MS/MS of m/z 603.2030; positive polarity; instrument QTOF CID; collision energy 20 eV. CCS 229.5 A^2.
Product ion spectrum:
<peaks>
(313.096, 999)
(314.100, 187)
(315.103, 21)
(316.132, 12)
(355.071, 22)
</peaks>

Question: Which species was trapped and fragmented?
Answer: [2M+Na]+
Question: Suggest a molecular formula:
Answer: C15H15FN2O3
